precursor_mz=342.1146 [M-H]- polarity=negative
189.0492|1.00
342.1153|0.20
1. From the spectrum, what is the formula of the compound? C15H17N7OS
2. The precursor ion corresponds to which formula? C15H16N7OS-
3. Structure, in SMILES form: Cc1ccccc1-c1cnc(NC(=O)NC(C)c2nnnn2C)s1
4. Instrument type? Bruker timsTOF Pro 2
5. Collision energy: 20 eV
6. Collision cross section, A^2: 186.6
